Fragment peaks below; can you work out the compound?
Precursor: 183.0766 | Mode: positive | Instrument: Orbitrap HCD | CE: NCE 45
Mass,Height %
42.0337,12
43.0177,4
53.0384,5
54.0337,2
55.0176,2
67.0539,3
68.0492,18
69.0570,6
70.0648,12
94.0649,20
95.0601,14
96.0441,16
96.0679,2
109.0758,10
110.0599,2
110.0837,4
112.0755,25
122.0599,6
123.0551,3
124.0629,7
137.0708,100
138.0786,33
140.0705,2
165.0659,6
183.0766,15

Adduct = [M+H]+
Neutral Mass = 182.0691
Precursor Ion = C8H11N2O3+
Fragments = 138.0786 C7H10N2O+, 137.0708 C7H9N2O+, 95.0601 C5H7N2+
Neutral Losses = CH2O2 (formic acid (or H2O + CO)) to 137.0708
Formula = C8H10N2O3
Rdbe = 5
Groups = carboxylic acid, pyrimidine
Smiles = Cc1nc(=O)[nH]c(C)c1CC(=O)O
